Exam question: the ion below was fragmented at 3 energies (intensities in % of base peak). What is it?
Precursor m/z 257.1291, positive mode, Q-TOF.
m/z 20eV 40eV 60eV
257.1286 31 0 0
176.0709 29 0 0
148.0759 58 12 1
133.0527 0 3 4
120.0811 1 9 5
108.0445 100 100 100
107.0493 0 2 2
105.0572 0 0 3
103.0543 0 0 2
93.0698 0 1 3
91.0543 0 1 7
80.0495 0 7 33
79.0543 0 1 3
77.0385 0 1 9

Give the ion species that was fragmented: [M+H]+. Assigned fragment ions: 176.0709 C10H10NO2+; 148.0759 C9H10NO+; 108.0445 C6H6NO+; 80.0495 C5H6N+. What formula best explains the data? C15H16N2O2. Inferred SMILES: Cc1ccc2c(c1)OCCN2C(=O)c1ccn(C)c1.
